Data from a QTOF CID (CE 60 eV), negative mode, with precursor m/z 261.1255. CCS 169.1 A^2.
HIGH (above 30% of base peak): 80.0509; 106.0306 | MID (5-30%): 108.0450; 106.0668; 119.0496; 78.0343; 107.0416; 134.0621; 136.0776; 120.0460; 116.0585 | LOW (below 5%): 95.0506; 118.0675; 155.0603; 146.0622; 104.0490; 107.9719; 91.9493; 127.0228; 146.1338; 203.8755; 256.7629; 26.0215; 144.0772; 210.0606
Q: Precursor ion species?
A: [M-H]-
Q: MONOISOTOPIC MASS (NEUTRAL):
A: 262.1317
Q: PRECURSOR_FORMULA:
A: C14H17N2O3-
Q: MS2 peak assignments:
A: 108.0450 C6H6NO-; 106.0306 C6H4NO-; 80.0509 C5H6N-
Q: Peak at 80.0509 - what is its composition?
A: C5H6N-
Q: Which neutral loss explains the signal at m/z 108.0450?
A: C8H11NO2
Q: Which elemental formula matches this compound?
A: C14H18N2O3
Q: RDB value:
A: 7
Q: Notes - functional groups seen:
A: carboxylic acid; amide; piperidine
Q: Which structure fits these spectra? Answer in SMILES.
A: Cn1cccc1C(=O)N1CCC2(CC1)CC2C(=O)O
